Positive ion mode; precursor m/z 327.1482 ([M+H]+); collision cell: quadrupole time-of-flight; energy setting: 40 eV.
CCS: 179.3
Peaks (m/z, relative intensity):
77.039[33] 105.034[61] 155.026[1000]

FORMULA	C16H23ClN2O3
GROUPS	amide; methoxy; tertiary amine; benzene ring; pyrrolidine; aryl chloride
SMILES	CNC(=O)C1(COC)CCCN1Cc1ccc(OC)c(Cl)c1
